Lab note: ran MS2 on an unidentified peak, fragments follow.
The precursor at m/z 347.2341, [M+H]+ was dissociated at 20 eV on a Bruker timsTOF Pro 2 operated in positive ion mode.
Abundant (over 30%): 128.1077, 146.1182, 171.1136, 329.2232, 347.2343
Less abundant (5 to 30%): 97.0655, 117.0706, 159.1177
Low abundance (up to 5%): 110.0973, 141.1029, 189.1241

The [M+H]+ assignment implies a neutral mass of 347.2341 - 1.0073 = 346.2268 Da.
The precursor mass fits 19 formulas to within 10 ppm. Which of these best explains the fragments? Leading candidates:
C20H30N2O3 +3.4 ppm, 100%
C14H31N6O2P +6.4 ppm, 90%
C13H27FN8O2 +7.9 ppm, 90%
Highest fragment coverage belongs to C20H30N2O3, which deviates by +3.4 ppm and has RDBE 7.
Product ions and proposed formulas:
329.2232 C20H29N2O2+, loss of water (H2O)
171.1136 C8H15N2O2+, loss of C12H16O
159.1177 C12H15+, loss of C8H16N2O3
146.1182 C7H16NO2+, loss of C13H15NO
128.1077 C7H14NO+, loss of C13H17NO2
Putative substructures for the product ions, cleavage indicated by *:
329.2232 *C1(CN(C)C(=O)NC2c3ccccc3CCCC2C)CCOCC1
171.1136 *NC(=O)N(C)CC1(*)CCOCC1
159.1177 *C1c2ccccc2CCCC1C
146.1182 *N(C)CC1(O)CCOCC1
Structure: CC1CCCc2ccccc2C1NC(=O)N(C)CC1(O)CCOCC1 (C20H30N2O3).
Caveat: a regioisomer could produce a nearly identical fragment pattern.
